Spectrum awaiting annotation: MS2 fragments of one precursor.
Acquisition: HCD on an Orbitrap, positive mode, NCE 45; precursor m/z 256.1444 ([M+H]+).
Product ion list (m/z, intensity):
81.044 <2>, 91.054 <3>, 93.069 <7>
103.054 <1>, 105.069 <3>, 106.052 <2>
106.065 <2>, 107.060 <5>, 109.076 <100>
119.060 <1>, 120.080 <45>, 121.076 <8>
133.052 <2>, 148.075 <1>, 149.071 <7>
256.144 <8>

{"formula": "C15H17N3O", "smiles": "Cc1ccccc1NC(=O)Cn1ccnc1C1CC1", "name": "2-(2-cyclopropyl-1H-imidazol-1-yl)-N-(2-methylphenyl)acetamide"}
